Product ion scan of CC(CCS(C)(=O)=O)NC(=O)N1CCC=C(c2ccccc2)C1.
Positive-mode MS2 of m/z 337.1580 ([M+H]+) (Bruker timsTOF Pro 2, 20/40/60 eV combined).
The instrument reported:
m/z	intensity	label
186.092	999	C12H12NO+
160.113	701	C11H14N+
128.063	533	C10H8+
337.159	183	C17H25N2O3S+
143.086	179	C11H11+
115.055	139	C9H7+
127.055	100	C10H7+
91.055	95
141.071	70	C11H9+
167.074	68
168.081	66	C12H10N+
158.061	61	C10H8NO+
131.086	58	C10H11+
117.068	57
81.001	50	CH5O2S+
145.054	47
135.048	43	C5H11O2S+
158.097	40	C11H12N+
132.082	34
184.077	29	C12H10NO+
CCS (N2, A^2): 183.6
